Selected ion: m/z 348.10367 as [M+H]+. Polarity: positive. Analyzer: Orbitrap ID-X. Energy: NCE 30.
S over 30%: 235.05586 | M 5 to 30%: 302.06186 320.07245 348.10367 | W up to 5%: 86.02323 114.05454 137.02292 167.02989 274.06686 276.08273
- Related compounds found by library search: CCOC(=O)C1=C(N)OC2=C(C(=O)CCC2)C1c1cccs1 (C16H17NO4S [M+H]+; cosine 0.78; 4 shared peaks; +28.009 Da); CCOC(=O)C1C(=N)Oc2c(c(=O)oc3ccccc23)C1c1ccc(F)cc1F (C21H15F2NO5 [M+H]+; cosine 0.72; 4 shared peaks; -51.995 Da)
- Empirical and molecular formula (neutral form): C18H15F2NO4
- Fragmentation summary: 320.07245 C16H12F2NO4+, 302.06186 C16H10F2NO3+, 274.06686 C15H10F2NO2+
- What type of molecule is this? Neoflavonoids
- Contained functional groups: ester; phenol; benzene ring; aryl fluoride
- SMILES: CCOC(=O)C1=C(N)Oc2cc(O)ccc2C1c1ccc(F)cc1F
